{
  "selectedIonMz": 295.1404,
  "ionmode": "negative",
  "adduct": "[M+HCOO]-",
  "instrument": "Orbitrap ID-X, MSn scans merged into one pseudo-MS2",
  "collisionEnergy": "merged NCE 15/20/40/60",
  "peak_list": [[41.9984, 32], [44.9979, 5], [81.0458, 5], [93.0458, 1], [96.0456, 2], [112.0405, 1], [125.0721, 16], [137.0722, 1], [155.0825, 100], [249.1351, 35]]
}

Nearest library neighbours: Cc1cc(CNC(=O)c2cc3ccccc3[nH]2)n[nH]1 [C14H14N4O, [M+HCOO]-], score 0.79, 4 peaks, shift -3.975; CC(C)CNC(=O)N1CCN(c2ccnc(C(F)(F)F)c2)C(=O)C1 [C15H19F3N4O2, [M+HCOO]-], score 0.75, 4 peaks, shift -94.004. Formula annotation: C12H18N4O2. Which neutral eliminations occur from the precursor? CH2O2 (formic acid from the adduct) to 249.1351. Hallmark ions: 41.9984 = cyanate. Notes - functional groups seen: amide, secondary amine, pyrrolidine, imidazole. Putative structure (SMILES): Cc1[nH]cnc1CNC(=O)C12CNCC1COC2.
